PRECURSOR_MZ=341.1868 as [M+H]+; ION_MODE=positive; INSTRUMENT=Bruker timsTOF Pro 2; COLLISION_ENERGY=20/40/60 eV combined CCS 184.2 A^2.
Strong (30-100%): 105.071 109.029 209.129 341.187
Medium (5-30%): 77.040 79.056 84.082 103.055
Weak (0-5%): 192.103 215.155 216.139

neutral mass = 340.1787
formula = C20H24N2O3
precursor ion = C20H25N2O3+
smiles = Cc1occc1C(=O)NC1CCN(C(=O)C(C)c2ccccc2)CC1
